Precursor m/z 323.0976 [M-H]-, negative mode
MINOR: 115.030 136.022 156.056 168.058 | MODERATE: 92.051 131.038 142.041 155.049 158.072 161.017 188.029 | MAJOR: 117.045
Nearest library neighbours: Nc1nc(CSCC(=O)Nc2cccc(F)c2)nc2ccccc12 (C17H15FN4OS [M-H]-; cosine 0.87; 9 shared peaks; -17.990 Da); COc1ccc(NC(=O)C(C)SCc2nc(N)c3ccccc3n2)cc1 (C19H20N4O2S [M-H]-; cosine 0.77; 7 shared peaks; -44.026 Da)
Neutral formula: C17H16N4OS
What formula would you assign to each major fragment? 188.029 C9H6N3S-; 158.072 C9H8N3-; 142.041 C8H4N3-; 92.051 C6H6N-
Output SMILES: c1ccccc1NC(=O)CSCc1nc(N)c2ccccc2n1
Instrument: Bruker timsTOF Pro 2
Which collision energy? 60 eV
Collision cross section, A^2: 175.6
